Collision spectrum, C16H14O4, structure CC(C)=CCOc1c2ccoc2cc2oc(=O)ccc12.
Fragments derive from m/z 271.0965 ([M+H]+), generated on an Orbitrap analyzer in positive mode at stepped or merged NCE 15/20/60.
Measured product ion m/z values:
Mass	Intensity [%]
69.0696	4
91.0538	17
103.0539	4
119.0488	6
131.0489	14
147.0438	42
159.0440	6
203.0340	100
